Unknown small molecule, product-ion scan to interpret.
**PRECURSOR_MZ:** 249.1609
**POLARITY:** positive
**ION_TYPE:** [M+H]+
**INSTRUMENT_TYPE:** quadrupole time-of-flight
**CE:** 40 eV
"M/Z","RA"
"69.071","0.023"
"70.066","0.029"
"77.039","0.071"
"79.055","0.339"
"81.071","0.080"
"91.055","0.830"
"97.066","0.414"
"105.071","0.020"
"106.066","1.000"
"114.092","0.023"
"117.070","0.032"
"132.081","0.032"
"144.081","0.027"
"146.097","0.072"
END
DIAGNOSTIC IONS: 91.055 = benzyl/tropylium; 77.039 = phenyl
FORMULA: C14H20N2O2
GROUPS: amide; primary amine; benzene ring
SMILES: CC1CC(NC(=O)C(N)c2ccccc2)CCO1
